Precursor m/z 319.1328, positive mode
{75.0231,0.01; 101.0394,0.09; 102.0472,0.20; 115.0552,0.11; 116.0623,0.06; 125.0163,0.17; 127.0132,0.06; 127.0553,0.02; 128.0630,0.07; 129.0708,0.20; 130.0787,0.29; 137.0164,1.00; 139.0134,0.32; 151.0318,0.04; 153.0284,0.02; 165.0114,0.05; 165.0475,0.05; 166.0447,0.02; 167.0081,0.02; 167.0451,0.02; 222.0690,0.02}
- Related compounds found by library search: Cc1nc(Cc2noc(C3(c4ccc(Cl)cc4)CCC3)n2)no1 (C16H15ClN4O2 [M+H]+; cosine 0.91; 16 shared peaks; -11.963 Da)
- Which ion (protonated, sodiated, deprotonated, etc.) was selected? [M+H]+
- Which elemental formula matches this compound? C16H19ClN4O
- Structure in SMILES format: c1ccc(Cl)cc1C1(C(=O)NCCCn2cncn2)CCC1
- Compound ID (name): 1-(3-chlorophenyl)-N-[3-(1H-1,2,4-triazol-1-yl)propyl]cyclobutane-1-carboxamide
- Instrument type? Bruker timsTOF Pro 2
- Which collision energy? 60 eV
- CCS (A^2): 170.7
